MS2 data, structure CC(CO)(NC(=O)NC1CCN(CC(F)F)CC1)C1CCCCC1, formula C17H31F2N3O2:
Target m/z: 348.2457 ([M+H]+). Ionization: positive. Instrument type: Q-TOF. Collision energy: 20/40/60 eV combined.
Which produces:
148.094[100] = C7H12F2N+
165.121[37] = C7H15F2N2+
348.246[33] = C17H32F2N3O2+
158.155[30] = C9H20NO+
191.100[26] = C8H13F2N2O+
120.063[10] = C5H8F2N+
81.070[9] = C6H9+
208.126[6] = C8H16F2N3O+
Ion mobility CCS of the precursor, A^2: 183.6
